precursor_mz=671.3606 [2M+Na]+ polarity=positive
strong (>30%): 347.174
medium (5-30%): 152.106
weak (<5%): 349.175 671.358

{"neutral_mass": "324.1849", "formula": "C17H25FN2O3", "fragments": "152.106 C9H14NO+", "name": "N-[1-(4-fluoro-3-methoxyphenyl)ethyl]-2-(2-hydroxypropan-2-yl)pyrrolidine-1-carboxamide", "smiles": "COc1cc(C(C)NC(=O)N2CCCC2C(C)(C)O)ccc1F", "instrument": "Bruker timsTOF Pro 2", "collision_energy": "20/40/60 eV combined", "ccs": "245.9"}
